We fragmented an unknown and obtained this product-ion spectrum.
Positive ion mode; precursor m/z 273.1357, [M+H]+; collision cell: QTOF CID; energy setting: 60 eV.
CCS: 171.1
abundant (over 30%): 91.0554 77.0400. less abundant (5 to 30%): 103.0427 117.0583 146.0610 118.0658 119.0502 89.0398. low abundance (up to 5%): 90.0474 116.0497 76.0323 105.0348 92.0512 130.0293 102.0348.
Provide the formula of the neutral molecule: C14H16N4O2. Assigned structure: CCCc1nnc(NCc2ccc(OC)c(C#N)c2)o1.
